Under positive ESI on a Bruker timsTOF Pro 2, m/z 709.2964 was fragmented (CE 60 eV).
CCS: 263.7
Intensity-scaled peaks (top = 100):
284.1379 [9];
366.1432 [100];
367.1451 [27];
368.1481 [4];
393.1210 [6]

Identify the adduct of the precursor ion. [2M+Na]+. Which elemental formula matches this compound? C18H21N3O4. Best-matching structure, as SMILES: COc1cc(OC)cc(N2CCC(NC(=O)c3cc[nH]c3C)C2=O)c1.
